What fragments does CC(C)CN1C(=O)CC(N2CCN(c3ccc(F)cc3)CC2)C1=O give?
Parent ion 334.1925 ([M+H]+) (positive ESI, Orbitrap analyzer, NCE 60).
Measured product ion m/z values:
strong (>30%): 138.0711 [C8H9FN+]
medium (5-30%): 98.0234 [C4H4NO2+] 136.0555 [C8H7FN+] 178.0900 [C10H11FN2+] 181.1134 [C10H14FN2+]
weak (<5%): 44.0494 [C2H6N+] 57.0697 [C4H9+] 70.0649 [C4H8N+] 72.0441 [C3H6NO+] 84.0806 [C5H10N+] 91.0540 98.0598 [C5H8NO+] 99.0550 [C4H7N2O+] 118.0648 [C8H8N+] 141.0655 [C6H9N2O2+] 154.0862 [C8H12NO2+] 180.1056 [C10H13FN2+]
